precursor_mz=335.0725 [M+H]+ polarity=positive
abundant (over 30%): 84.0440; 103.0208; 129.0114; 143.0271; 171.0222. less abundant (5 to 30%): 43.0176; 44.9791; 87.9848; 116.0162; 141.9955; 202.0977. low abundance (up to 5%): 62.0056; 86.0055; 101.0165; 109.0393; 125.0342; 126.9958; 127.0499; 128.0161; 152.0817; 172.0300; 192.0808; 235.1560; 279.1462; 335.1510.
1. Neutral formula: C13H11FN6O2S
2. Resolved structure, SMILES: Cc1cc(NC(=O)CSc2nnnn2-c2ccccc2F)no1
3. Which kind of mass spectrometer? Orbitrap ID-X
4. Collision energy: NCE 20%
